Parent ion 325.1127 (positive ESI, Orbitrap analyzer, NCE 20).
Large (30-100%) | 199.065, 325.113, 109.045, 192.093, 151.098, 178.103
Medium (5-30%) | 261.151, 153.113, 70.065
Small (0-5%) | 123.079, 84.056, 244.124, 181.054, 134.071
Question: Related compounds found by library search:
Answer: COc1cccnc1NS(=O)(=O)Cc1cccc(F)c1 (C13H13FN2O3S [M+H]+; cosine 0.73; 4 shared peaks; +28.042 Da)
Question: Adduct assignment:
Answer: [M+H]+
Question: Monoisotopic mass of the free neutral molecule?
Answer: 324.1056
Question: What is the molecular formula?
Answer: C14H17FN4O2S
Question: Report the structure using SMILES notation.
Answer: Cc1nc(C2CCCN2S(=O)(=O)Cc2cccc(F)c2)n[nH]1
Question: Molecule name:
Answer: 3-{1-[(3-FLUOROPHENYL)METHANESULFONYL]PYRROLIDIN-2-YL}-5-METHYL-4H-1,2,4-TRIAZOLE
